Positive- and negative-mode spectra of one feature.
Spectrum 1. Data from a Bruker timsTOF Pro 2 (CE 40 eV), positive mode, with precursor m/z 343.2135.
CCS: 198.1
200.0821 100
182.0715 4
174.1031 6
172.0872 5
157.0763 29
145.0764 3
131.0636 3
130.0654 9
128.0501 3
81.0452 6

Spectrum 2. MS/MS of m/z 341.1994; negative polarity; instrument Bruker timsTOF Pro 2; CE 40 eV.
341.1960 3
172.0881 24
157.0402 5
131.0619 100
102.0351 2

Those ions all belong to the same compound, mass 342.2062 from 343.2135 as [M+H]+, 342.2067 from 341.1994 as [M-H]-.
FORMULA	C19H26N4O2
FRAGMENTS	from the [M+H]+ precursor, 200.0821 C11H10N3O+, 174.1031 C10H12N3+, 172.0872 C10H10N3+, 157.0763 C10H9N2+, 81.0452 C4H5N2+
SMILES	Cc1nn(-c2ccccc2)cc1NC(=O)NC1CC(C)(C)OC1(C)C
